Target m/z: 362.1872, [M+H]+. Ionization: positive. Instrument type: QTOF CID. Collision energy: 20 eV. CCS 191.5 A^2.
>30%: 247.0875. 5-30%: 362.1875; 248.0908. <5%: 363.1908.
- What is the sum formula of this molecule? C22H23N3O2
- Determine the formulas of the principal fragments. 247.0875 C16H11N2O+
- Structural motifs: amide, methoxy, benzene ring, piperidine, pyrazole
- Proposed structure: c1(-c2ccccc2)nn(-c2ccccc2)cc1C(=O)N1CCC(OC)CC1
